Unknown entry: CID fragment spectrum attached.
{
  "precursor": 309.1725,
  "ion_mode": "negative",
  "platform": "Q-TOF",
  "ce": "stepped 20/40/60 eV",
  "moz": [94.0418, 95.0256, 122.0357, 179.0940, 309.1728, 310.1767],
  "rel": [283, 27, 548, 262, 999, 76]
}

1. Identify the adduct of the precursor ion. [M-H]-
2. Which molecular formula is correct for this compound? C18H22N4O
3. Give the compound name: N-cyclopropyl-N-(1,2,3,4-tetrahydronaphthalen-1-yl)-3-(4H-1,2,4-triazol-3-yl)propanamide
4. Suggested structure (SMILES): O=C(CCc1nnc[nH]1)N(C1CC1)C1CCCc2ccccc21
